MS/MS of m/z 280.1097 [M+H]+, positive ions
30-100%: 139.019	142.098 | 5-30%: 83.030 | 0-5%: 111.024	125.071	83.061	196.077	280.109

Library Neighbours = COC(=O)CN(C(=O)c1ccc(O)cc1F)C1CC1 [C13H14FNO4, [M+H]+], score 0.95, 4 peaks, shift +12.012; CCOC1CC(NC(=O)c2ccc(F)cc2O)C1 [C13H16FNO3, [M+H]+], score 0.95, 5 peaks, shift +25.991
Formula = C13H14FN3O3
Fragments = 142.098 C6H12N3O+, 139.019 C7H4FO2+, 111.024 C6H4FO+, 83.030 C5H4F+
Smiles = CCC(NC(=O)c1c(O)cccc1F)c1noc(C)n1
Name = 2-fluoro-6-hydroxy-N-[1-(5-methyl-1,2,4-oxadiazol-3-yl)propyl]benzamide
Instrument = Bruker timsTOF Pro 2
Collision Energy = 20/40/60 eV combined
Ccs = 161.2
